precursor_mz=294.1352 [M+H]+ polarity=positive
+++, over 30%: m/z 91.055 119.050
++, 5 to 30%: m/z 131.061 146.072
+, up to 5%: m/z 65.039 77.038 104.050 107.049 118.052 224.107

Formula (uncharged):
C16H15N5O
Compound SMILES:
Cc1cccc(C(=O)Nc2cccc(-n3cnnn3)c2C)c1
Instrument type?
Bruker timsTOF Pro 2
Energy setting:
40 eV
Collision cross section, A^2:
180.6
